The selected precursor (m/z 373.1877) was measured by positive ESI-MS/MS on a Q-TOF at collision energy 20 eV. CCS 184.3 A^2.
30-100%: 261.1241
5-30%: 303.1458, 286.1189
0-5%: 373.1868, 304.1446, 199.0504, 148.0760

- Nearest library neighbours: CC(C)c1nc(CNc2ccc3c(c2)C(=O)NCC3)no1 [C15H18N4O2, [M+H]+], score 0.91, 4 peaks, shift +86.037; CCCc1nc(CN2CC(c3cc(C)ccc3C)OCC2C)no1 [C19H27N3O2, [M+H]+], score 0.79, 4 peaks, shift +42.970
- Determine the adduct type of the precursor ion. [M+H]+
- If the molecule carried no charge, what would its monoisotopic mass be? 372.1798
- Formulas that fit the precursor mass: C11H26ClFN8O3 (+1.0 ppm), C19H24N4O4 (+1.8 ppm), C19H27ClF2N2O (+6.5 ppm), C17H34Cl2O4 (-8.0 ppm); 73 CHNOPSFCl formulas within 10 ppm
- Which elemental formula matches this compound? C19H24N4O4
- Precursor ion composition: C19H25N4O4+
- Interpreted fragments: 303.1458 C15H19N4O3+; 286.1189 C15H16N3O3+; 261.1241 C14H17N2O3+
- Structure, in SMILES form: CCCc1nc(CN2CC(C(=O)N3CCOCC3)Oc3ccccc32)no1
- So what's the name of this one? 2-(morpholine-4-carbonyl)-4-[(5-propyl-1,2,4-oxadiazol-3-yl)methyl]-3,4-dihydro-2H-1,4-benzoxazine
